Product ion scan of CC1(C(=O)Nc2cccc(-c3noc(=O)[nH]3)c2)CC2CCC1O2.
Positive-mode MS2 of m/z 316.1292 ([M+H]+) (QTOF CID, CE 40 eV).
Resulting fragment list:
30-100%: 204.041 [C9H6N3O3+] 176.046 [C8H6N3O2+] 117.045 [C7H5N2+] 111.081 [C7H11O+] 95.086 [C7H11+] 93.071 [C7H9+] 91.055 [C7H7+] 90.034 [C6H4N+] 77.040 [C6H5+]
5-30%: 161.035 [C8H5N2O2+] 105.046 67.055 [C5H7+]
Collision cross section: 181.0
